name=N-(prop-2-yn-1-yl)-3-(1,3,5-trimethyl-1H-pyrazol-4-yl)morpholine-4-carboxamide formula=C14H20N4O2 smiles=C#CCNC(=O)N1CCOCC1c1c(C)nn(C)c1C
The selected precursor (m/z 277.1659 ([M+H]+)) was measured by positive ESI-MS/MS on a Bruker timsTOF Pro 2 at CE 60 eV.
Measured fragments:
86.0599 | 100; 111.0918 | 68; 82.0652 | 54; 123.0919 | 42; 109.0763 | 36; 153.1024 | 24; 124.0989 | 21; 94.0648 | 15; 70.0652 | 13; 95.0601 | 10; 68.0494 | 9; 80.0497 | 9; 119.0603 | 7; 135.0917 | 7; 110.0842 | 7; 108.0810 | 6; 77.0390 | 5; 137.1067 | 5; 125.1075 | 5; 96.0682 | 5
